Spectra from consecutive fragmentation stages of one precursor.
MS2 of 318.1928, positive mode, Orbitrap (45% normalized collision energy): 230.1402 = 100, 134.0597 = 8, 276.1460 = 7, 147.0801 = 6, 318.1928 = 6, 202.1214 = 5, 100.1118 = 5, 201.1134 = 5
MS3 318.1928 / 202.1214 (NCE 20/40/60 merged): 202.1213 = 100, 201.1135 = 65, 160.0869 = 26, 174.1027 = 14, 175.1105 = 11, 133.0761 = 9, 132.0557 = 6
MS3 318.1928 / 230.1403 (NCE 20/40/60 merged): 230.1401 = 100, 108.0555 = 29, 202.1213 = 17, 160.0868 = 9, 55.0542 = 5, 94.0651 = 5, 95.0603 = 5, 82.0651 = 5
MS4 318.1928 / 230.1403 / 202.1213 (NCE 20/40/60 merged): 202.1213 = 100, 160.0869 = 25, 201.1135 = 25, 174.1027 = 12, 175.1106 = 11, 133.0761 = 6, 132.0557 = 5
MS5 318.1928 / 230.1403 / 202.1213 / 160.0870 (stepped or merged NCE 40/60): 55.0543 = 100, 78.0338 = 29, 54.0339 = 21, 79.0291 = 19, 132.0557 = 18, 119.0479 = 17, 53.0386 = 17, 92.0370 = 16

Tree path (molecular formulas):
C16H24N5O2+, minus C5H10NO2 gives C11H14N4+
C16H24N5O2+, minus C4H8O2 gives C12H16N5+, minus CH2N gives C11H14N4+, minus C2H4N gives C9H10N3+
Adduct	[M+H]+
Formula	C16H23N5O2
Smiles	CC(C)OCC(=O)Nc1c(-c2cnn(C)c2)nc2n1CCCC2
